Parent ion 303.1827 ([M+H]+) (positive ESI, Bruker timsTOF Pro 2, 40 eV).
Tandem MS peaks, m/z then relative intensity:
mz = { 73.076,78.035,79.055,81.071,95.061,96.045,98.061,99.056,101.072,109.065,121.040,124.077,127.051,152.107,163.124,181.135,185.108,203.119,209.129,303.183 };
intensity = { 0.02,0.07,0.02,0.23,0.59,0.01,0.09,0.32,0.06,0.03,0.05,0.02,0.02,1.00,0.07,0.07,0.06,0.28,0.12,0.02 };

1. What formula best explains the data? C16H22N4O2
2. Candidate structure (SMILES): c1ccnc(NC2CCC(C(=O)N3CCNC(=O)C3)CC2)c1
